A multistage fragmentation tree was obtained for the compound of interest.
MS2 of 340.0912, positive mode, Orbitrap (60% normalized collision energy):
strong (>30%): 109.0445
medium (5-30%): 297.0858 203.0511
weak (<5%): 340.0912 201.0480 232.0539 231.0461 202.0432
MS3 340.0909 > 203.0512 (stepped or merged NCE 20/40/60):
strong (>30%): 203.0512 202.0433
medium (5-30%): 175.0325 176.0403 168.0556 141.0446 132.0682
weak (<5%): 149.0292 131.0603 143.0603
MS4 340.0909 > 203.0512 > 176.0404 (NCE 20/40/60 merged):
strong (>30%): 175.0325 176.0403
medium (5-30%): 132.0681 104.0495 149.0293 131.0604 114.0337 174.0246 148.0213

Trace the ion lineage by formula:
C18H15FN3OS+ -(C8H6FO)-> C10H9N3S+ -(CHN)-> C9H8N2S+
Q: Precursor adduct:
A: [M+H]+
Q: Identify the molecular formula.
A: C18H14FN3OS
Q: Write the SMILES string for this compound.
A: c1cc(Cn2cnc3c(sc4nc(C)cc(C)c43)c2=O)ccc1F
